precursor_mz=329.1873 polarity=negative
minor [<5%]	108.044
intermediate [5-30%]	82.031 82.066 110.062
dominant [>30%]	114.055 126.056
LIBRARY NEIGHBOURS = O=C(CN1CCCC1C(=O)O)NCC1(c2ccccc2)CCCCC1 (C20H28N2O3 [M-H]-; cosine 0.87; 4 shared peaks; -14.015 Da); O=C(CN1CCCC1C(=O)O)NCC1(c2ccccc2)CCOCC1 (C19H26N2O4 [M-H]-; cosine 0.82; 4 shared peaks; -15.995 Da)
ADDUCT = [M-H]-
CANDIDATE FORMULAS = C11H28ClFN6O2 (-0.2 ppm), C10H28FN6O3P (+0.4 ppm), C19H26N2O3 (+0.7 ppm), C9H24F2N8O3 (+1.9 ppm), C13H28F2N2O5 (-6.2 ppm); 25 CHNOPSFCl formulas within 10 ppm
FORMULA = C19H26N2O3
FRAGMENTS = 126.056 C6H8NO2-; 114.055 C5H8NO2-; 110.062 C6H8NO-; 82.066 C5H8N-; 82.031 C4H4NO-
SMILES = c1ccccc1C1(CNC(=O)CN2CCCC2C(=O)O)CCCC1
INSTRUMENT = Bruker timsTOF Pro 2
COLLISION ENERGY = 60 eV
CCS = 264.5
